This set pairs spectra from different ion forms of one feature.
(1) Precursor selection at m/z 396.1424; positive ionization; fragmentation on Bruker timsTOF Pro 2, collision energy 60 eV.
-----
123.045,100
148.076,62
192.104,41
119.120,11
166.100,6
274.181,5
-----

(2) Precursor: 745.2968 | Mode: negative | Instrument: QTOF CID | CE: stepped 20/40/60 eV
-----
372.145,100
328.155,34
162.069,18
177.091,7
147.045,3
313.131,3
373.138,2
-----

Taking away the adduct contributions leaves 373.1532 from 396.1424 as [M+Na]+, 373.1520 from 745.2968 as [2M-H]-.
Chemical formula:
C20H23NO6
Write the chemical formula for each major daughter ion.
from the [2M-H]- precursor, 372.145 C20H22NO6-, 328.155 C19H22NO4-, 177.091 C11H13O2-, 162.069 C10H10O2-
Resolved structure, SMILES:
COc1cc2c(cc1OC)C(CC(=O)O)N(C(=O)c1cc(C)oc1C)CC2
